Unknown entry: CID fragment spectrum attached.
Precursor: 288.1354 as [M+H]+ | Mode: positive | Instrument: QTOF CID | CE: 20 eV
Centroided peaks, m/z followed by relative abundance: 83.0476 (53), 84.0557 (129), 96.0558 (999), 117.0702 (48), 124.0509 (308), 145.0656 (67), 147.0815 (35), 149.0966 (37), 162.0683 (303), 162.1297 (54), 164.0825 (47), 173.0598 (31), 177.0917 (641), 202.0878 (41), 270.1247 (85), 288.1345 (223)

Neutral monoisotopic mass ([M+H]+): 288.1354 - 1.0073 = 287.1281 Da
Formula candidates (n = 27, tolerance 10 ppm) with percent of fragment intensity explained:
C12H18FN3O4 0.0 ppm, 97%
C15H17N3O3 +3.9 ppm, 100%
C9H18N7O2P +7.5 ppm, 100%
C8H14FN9O2 +9.3 ppm, 100%
Candidate C15H17N3O3 preferred (+3.9 ppm, RDBE 9); candidates such as C9H18N7O2P achieve the same coverage only with more heteroatom kinds.
Top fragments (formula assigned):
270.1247 C15H16N3O2+, loss of water (H2O)
177.0917 C11H13O2+, loss of C4H5N3O
145.0656 C10H9O+, loss of C5H9N3O2
124.0509 C5H6N3O+, loss of C10H12O2
117.0702 C9H9+, loss of C6H9N3O3
96.0558 C4H6N3+, loss of C11H12O3
84.0557 C3H6N3+, loss of C12H12O3
Assign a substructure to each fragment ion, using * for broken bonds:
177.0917 *COc1ccc(CC=C)cc1OC
145.0656 *c1ccc(CC=C)cc1OC
124.0509 *CC(=O)Nc1cc[nH]n1
117.0702 *c1ccc(CC=C)cc1*
The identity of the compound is C=CCc1ccc(OCC(=O)Nc2cc[nH]n2)c(OC)c1, formula C15H17N3O3.
